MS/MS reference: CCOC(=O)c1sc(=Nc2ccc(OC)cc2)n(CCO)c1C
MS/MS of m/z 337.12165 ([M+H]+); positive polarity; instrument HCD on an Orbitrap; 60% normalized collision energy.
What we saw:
Tall, above 30% of base peak: 265.06396; 249.03264. Medium, 5-30%: 250.04028; 247.05318; 221.03790; 157.00636; 129.99547; 88.02113.
